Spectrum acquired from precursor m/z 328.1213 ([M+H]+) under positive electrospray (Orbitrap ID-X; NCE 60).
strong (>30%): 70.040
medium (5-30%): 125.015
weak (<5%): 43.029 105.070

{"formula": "C18H18ClN3O", "name": "Brassinazole", "smiles": "CC(O)(c1ccccc1)C(Cc1ccc(Cl)cc1)n1cncn1"}
